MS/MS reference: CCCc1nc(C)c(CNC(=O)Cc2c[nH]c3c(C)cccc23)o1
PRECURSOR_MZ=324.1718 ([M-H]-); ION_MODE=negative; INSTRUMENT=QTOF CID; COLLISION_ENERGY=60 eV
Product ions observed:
81.0349 [8%] "C5H5O-"
83.0512 [41%]
86.0627 [13%]
95.0379 [21%] "C5H5NO-"
96.0825 [7%] "C6H10N-"
109.0408 [5%] "C5H5N2O-"
110.0619 [6%] "C6H8NO-"
124.0767 [100%] "C7H10NO-"
129.0570 [6%] "C9H7N-"
130.0654 [41%] "C9H8N-"
142.0659 [88%] "C10H8N-"
144.0816 [74%] "C10H10N-"
